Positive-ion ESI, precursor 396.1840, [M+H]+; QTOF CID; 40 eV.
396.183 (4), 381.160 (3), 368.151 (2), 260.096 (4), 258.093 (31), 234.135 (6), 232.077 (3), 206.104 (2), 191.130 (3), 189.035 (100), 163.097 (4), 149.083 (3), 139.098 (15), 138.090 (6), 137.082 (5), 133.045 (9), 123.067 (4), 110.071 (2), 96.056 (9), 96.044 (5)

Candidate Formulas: C23H26ClN3O (+0.7 ppm), C21H22FN5O2 (+2.5 ppm), C16H29NO10 (-6.1 ppm), C13H23F2N7O5 (+9.7 ppm); 84 CHNOPSFCl formulas within 10 ppm
Formula: C21H22FN5O2
Smiles: CN(Cc1nccc(N)n1)C1CCN(C(=O)c2ccc(-c3ccccc3F)o2)C1
